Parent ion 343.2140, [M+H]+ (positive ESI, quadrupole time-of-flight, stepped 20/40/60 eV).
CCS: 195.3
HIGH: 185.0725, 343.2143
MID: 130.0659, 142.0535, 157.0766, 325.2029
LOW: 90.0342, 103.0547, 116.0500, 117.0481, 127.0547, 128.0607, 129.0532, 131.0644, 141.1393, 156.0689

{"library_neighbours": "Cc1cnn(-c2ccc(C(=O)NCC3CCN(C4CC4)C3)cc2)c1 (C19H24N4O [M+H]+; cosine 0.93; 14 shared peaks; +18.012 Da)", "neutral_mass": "342.2056", "candidate_formulas": "C10H28FN8O2P (+3.0 ppm), C19H26N4O2 (+3.4 ppm), C12H23FN10O (+7.9 ppm), C24H26N2 (-8.4 ppm); 32 CHNOPSFCl formulas within 10 ppm", "formula": "C19H26N4O2", "precursor_ion": "C19H27N4O2+", "neutral_losses": "H2O (water) to 325.2029", "smiles": "Cc1cnn(-c2ccc(C(=O)N3CCN(CC(C)(C)O)CC3)cc2)c1"}
